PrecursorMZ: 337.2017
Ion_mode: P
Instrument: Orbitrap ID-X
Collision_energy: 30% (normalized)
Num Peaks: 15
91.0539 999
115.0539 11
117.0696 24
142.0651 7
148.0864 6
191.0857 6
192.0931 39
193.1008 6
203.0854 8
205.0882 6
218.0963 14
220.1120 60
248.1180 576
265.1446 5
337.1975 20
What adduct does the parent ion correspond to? [M+H]+. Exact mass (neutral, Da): 336.1950. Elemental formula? C20H24N4O. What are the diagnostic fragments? 91.0539 = benzyl/tropylium. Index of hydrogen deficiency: 11. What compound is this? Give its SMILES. CC(C)(CO)NCc1nn(Cc2ccccc2)nc1-c1ccccc1.
